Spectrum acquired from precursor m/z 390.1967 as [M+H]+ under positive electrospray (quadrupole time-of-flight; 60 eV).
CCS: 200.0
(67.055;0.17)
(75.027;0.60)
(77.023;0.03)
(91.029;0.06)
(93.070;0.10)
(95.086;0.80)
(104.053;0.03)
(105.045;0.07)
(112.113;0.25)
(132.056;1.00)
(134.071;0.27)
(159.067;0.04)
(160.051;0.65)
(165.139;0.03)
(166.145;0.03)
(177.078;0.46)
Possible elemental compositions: C19H27N5O2S (+2.3 ppm), C12H32N5O5PS (+8.3 ppm), C14H32ClN3O7 (-8.9 ppm); 77 CHNOPSFCl formulas within 10 ppm
What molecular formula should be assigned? C19H27N5O2S
For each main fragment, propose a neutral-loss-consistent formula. 160.051 C8H6N3O+; 132.056 C7H6N3+; 95.086 C7H11+
Groups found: amide; thioether; pyridine; imidazole
Enter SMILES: CSC(C)C(=O)NC1(CNC(=O)c2cnc3c(c2)ncn3C)CCCCC1
